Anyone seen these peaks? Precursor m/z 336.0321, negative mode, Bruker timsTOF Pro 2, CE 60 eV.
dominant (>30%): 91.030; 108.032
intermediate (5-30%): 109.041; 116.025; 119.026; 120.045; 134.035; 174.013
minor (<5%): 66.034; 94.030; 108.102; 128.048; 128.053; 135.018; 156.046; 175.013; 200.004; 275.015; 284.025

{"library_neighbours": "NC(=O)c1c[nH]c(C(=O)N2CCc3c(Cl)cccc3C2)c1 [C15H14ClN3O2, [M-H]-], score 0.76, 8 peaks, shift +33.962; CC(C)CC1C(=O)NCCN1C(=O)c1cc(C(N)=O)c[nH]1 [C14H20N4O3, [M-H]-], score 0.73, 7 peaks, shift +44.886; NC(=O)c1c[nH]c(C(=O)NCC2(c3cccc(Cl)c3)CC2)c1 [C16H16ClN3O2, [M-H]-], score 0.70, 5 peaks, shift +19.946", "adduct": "[M-H]-", "neutral_mass": "337.0385", "formula": "C15H13Cl2N3O2", "smiles": "NC(=O)c1c[nH]c(C(=O)N2CCc3cc(Cl)cc(Cl)c3C2)c1"}
